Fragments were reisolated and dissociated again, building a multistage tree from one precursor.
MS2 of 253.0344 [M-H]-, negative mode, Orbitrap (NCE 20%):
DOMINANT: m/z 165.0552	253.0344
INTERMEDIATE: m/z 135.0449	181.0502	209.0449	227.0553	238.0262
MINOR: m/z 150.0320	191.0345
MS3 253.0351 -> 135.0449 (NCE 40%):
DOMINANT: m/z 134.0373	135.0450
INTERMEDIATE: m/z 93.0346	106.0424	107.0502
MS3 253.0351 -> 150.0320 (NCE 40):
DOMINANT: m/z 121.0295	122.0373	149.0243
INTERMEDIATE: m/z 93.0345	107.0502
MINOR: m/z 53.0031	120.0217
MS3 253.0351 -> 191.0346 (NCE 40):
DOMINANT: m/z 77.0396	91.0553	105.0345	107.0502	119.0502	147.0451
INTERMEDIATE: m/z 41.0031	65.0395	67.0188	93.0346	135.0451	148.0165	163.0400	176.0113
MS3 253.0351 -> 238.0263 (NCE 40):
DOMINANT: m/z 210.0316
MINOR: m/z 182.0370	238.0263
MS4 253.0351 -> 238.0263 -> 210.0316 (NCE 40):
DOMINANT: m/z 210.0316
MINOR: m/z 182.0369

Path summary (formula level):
C11H9O7- -(C3H2O5)-> C8H7O2-
C11H9O7- -(C3H3O4)-> C8H6O3-
C11H9O7- -(CH2O3)-> C10H7O4-
Composition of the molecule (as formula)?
C11H10O7
Class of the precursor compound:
Benzenoids > Benzene and substituted derivatives > Benzoic acids and derivatives
NP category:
Polyketides; Cyclic polyketides; Phthalide derivatives
Identify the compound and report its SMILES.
COc1c(C)c(O)c(C(=O)O)c2c1C(=O)OC2O
Assigned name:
(+/-)-strobide B
Known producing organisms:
Coccomyces strobi
